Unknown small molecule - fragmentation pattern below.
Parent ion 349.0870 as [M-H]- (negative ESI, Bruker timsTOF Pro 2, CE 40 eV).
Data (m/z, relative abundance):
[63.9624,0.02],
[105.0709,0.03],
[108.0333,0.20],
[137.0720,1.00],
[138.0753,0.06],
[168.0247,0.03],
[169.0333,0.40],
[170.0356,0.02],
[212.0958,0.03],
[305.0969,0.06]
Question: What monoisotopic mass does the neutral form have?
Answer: 350.0936
Question: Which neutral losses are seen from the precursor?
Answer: CO2 (carbon dioxide) to 305.0969
Question: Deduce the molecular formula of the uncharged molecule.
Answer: C16H18N2O5S
Question: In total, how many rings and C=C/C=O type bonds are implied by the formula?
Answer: 9
Question: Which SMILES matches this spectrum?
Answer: CCn1cccc(NS(=O)(=O)c2cc(C)c(C)c(C(=O)O)c2)c1=O
